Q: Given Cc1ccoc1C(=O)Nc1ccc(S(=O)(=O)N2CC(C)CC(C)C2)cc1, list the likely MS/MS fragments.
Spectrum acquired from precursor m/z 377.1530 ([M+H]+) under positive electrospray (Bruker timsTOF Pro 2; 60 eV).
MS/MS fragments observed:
98.0975(11) C6H12N+; 109.0295(100) C6H5O2+; 112.1134(11) C7H14N+; 115.0555(15); 129.0607(7) C6H11NS+; 142.0659(23) C10H8N+; 143.0735(26) C10H9N+; 144.0817(27) C10H10N+; 157.0535(16); 170.0607(9) C11H8NO+; 184.0401(10) C11H6NO2+; 200.0712(22) C12H10NO2+.
Collision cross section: 194.8
